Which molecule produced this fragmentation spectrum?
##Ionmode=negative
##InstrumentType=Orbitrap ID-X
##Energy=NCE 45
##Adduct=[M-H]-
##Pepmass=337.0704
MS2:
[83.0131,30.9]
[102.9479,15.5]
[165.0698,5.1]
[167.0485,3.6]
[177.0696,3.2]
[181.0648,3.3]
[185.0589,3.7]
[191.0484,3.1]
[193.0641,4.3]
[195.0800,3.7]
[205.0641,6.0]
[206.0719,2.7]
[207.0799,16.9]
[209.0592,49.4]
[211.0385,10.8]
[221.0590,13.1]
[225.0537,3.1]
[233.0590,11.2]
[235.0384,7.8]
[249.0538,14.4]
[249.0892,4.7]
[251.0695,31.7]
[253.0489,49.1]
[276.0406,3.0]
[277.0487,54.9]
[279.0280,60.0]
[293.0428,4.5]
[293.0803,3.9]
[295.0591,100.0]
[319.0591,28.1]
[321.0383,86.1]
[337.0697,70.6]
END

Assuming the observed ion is [M-H]-, M is 337.0704 + 1.0073 = 338.0777 Da.
56 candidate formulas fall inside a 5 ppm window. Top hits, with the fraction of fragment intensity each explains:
C9H12F2N6O6 -2.8 ppm, 97%
C11H15F5O6 -3.6 ppm, 94%
C19H14O6 -4.0 ppm, 97%
Result: C19H14O6 (-4.0 ppm, RDBE 13). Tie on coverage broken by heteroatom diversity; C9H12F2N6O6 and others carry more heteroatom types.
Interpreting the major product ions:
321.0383 C18H9O6-, loss of CH4
295.0591 C17H11O5-, loss of C2H2O
279.0280 C16H7O5-, loss of C3H6O
277.0487 C17H9O4-, loss of C2H4O2
253.0489 C15H9O4-, loss of C4H4O2
251.0695 C16H11O3-, loss of C3H2O3
209.0592 C14H9O2-, loss of C5H4O4
What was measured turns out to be C(C)(=O)c1c(O)c(C(C)=O)c2oc(=O)cc(-c3ccccc3)c2c1O, i.e. C19H14O6.
Compound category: Neoflavonoids / Neoflavones
